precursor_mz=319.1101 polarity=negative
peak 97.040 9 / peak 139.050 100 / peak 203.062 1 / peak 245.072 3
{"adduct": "[M-H]-", "neutral_mass": "320.1172", "formula": "C16H17FN2O4", "fragments": "97.040 C4H5N2O-", "class": "Halobenzenes", "smiles": "C1(C(=O)OC)C(c2cccc(F)c2)c2c([nH][nH]c2=O)CC1(C)O", "instrument": "Orbitrap ID-X", "collision_energy": "NCE 30"}
